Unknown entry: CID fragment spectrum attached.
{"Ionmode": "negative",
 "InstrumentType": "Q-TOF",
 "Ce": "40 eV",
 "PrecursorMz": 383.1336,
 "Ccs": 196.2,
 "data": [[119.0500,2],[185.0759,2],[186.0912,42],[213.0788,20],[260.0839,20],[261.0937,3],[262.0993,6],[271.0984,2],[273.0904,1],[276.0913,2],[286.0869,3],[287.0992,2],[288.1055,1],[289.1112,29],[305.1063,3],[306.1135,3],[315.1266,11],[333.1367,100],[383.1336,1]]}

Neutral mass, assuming [M-H]-: 383.1336 + 1.0073 = 384.1409 Da.
Taking C20H18F2N4O2 from the 126 candidates at 10 ppm (+2.8 ppm error, RDBE 13).
Key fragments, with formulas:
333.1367 C19H17N4O2-, loss of CF2
186.0912 C12H12NO-, loss of C8H5F2N3O
Proposed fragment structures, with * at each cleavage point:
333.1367 *CC(*)Oc1ccc(C(=O)Nc2ccccc2-c2nc(CC)n[nH]2)cc1
The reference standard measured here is 4-(2,2-difluorocyclopropoxy)-N-[2-(3-ethyl-1H-1,2,4-triazol-5-yl)phenyl]benzamide, C20H18F2N4O2, CCc1n[nH]c(-c2ccccc2NC(=O)c2ccc(OC3CC3(F)F)cc2)n1.
